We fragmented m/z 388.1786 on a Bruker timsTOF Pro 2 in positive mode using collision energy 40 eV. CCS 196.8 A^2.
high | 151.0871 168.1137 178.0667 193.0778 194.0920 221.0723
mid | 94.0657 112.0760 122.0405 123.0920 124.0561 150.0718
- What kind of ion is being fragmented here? [M+H]+
- Exact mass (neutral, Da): 387.1707
- Report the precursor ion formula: C19H23FN5O3+
- Annotate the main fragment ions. 221.0723 C11H10FN2O2+; 194.0920 C9H12N3O2+; 193.0778 C10H10FN2O+; 178.0667 C10H9FNO+; 168.1137 C8H14N3O+
- Assign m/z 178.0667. C10H9FNO+
- Precursor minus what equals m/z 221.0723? C8H13N3O
- So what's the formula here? C19H22FN5O3
- What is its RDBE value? 11
- Which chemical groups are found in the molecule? lactam; urea; benzene ring; piperidine; aryl fluoride
- Predicted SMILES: Cc1noc(C2CCN(C(=O)NC3CCN(c4ccccc4F)C3=O)CC2)n1
